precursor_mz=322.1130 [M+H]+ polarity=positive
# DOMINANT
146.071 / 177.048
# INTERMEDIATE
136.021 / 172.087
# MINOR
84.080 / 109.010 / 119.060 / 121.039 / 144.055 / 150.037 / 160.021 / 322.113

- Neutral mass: 321.1048
- Neutral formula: C17H15N5S
- Deduce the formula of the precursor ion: C17H16N5S+
- Give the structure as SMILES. N#Cc1cccc(N2CCN(c3nsc4ccccc34)CC2)n1
- MS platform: Orbitrap ID-X
- Collision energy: NCE 45
